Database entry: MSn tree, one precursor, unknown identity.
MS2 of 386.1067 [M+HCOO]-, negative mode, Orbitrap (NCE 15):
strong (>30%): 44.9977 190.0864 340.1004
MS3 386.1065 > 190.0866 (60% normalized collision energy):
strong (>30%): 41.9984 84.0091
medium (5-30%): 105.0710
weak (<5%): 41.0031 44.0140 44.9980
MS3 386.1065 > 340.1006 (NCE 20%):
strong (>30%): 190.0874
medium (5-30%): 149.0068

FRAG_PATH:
C20H20NO5S- -(C9H8O3S)-> C11H12NO2-
C20H20NO5S- -(CH2O2)-> C19H18NO3S-
Assigned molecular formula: C19H19NO3S
SMILES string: Cc1ccc(C(=O)NCC(O)c2cc(-c3ccco3)cs2)c(C)c1
